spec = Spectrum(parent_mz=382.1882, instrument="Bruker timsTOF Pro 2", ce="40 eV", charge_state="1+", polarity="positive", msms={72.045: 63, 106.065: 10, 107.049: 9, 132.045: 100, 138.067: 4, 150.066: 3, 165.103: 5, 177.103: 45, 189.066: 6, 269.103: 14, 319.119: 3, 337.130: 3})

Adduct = [M+H]+
Neutral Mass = 381.1801
Precursor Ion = C20H24N5O3+
Fragments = 269.103 C14H13N4O2+; 189.066 C10H9N2O2+; 177.103 C10H13N2O+; 165.103 C9H13N2O+; 138.067 C6H8N3O+; 132.045 C8H6NO+; 106.065 C7H8N+; 72.045 C3H6NO+
Formula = C20H23N5O3
Groups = amide, urea, benzene ring, pyridine
Smiles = CN(C)C(=O)Nc1ccc(CNC(=O)c2ccnc(NC(=O)C3CC3)c2)cc1
